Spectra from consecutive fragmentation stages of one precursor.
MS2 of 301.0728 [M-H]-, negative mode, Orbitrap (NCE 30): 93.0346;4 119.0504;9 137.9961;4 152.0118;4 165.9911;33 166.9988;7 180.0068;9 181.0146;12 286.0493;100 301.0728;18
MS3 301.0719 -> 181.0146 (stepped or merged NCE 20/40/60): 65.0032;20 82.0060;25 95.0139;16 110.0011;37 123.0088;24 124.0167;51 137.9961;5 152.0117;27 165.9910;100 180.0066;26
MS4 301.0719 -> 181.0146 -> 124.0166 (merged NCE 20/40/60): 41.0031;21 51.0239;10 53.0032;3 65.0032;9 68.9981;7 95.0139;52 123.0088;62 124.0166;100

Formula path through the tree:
C16H13O6- -(C8H8O)-> C8H5O5- -(C2HO2)-> C6H4O3-
Empirical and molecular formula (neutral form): C16H14O6. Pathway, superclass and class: Shikimates and Phenylpropanoids; Flavonoids. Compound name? 6-Methoxynaringenin. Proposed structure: c12cc(O)c(OC)c(O)c1C(=O)CC(c1ccc(O)cc1)O2. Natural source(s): Scutellaria barbata, Scutellaria baicalensis.
